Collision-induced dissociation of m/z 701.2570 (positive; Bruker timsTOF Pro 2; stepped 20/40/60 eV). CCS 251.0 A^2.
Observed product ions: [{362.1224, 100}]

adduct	[2M+Na]+
formula	C17H17N5O3
fragments	362.1224 C17H17N5NaO3+
